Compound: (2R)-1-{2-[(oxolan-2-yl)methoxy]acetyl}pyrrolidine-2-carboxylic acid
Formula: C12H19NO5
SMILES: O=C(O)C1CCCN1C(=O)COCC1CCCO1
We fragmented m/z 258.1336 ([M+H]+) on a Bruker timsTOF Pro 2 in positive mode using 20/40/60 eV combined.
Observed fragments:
70.067 / 9 C4H8N+
85.066 / 50 C5H9O+
98.061 / 2 C5H8NO+
100.077 / 6 C5H10NO+
115.076 / 39 C6H11O2+
128.072 / 45 C6H10NO2+
143.071 / 4 C7H11O3+
156.067 / 6 C7H10NO3+
174.077 / 52 C7H12NO4+
212.129 / 37 C11H18NO3+
258.135 / 100 C12H20NO5+
